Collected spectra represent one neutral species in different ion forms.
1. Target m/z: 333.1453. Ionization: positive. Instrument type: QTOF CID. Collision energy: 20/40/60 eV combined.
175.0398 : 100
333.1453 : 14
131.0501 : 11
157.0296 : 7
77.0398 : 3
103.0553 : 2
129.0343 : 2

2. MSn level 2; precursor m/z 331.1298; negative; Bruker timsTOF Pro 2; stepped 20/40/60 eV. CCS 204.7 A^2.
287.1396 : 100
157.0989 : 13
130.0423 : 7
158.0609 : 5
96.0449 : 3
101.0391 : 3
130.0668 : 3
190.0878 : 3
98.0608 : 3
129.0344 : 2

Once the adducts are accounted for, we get 332.1380 from 333.1453 as [M+H]+; 332.1371 from 331.1298 as [M-H]-.
1. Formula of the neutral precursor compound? C17H20N2O5
2. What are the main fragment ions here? from the [M+H]+ precursor, 175.0398 C10H7O3+; 157.0296 C10H5O2+; 131.0501 C9H7O+
3. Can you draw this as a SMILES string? CC(=O)NCC1CN(Cc2ccc3oc(C(=O)O)cc3c2)CCO1
